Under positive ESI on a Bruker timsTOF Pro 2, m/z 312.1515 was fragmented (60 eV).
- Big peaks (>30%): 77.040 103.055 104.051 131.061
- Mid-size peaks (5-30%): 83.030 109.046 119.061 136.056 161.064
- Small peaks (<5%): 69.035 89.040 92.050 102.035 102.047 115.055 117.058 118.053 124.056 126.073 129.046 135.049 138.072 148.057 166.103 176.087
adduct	[M+H]+
formula	C18H18FN3O
precursor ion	C18H19FN3O+
diagnostic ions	109.046 = fluorobenzyl
rdbe	11
groups	amide, benzene ring, pyrazole, aryl fluoride
smiles	Cc1ccc(F)cc1NC(=O)C(C)Cn1ncc2ccccc21
